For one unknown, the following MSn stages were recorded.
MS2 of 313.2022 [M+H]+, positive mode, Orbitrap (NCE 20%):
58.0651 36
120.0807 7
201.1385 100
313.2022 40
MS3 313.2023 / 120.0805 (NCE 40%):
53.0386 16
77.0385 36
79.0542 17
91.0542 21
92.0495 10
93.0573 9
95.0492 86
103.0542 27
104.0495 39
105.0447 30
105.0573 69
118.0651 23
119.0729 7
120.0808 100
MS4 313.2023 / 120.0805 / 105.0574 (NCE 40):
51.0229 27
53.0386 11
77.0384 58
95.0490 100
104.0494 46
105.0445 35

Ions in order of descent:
C18H25N4O+, minus C10H15N3O gives C8H10N+, minus CH3 gives C7H7N+
Q: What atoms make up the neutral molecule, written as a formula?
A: C18H24N4O
Q: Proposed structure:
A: CC(C)c1noc(CN2CC3CN(c4ccccc4)CC3C2)n1
